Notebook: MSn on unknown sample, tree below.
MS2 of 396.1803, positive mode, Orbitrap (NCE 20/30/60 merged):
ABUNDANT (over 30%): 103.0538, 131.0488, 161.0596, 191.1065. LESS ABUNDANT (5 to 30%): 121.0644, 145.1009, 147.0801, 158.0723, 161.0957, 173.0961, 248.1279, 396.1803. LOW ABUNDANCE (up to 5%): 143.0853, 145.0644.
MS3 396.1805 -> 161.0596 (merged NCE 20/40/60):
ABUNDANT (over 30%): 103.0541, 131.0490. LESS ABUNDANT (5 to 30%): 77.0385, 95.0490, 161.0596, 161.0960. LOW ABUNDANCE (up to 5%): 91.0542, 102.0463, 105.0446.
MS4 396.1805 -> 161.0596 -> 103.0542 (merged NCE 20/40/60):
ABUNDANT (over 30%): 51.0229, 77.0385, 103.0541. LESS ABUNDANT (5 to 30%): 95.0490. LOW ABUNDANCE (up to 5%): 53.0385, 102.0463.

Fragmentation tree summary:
C23H26NO5+ -(C13H17NO3)-> C10H9O2+ -(C2H2O2)-> C8H7+
ADDUCT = [M+H-H2O]+
FORMULA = C23H27NO6
SMILES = COc1ccccc1C1(C(=O)NCCC(O)c2ccc3c(c2)OCO3)CCOCC1
